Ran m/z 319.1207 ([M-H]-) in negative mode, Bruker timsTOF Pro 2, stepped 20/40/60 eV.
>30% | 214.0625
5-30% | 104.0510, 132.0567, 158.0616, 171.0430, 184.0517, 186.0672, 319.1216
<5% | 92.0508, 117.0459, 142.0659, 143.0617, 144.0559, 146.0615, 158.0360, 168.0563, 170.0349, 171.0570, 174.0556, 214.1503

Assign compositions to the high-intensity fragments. 214.0625 C11H8N3O2-, 186.0672 C10H8N3O-, 184.0517 C10H6N3O-, 158.0616 C10H8NO-, 132.0567 C7H6N3-
Determine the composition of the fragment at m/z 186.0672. C10H8N3O-
Chemical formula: C18H16N4O2
Elucidated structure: O=C(Nc1ccc2c[nH]nc2c1)C1CC(=O)N(c2ccccc2)C1
Name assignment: N-(2H-indazol-6-yl)-5-oxo-1-phenylpyrrolidine-3-carboxamide
